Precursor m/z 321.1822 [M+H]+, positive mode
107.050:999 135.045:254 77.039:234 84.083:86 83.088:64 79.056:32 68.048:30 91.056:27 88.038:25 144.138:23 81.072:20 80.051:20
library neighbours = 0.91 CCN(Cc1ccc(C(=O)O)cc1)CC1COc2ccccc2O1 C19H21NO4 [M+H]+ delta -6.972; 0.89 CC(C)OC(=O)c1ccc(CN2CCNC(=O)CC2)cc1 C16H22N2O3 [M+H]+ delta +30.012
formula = C17H24N2O4
smiles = CC(C)CC1COCCN1C(=O)NCc1ccc(C(=O)O)cc1
name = 4-({[3-(2-methylpropyl)morpholine-4-carbonyl]amino}methyl)benzoic acid
instrument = Bruker timsTOF Pro 2
collision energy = 60 eV
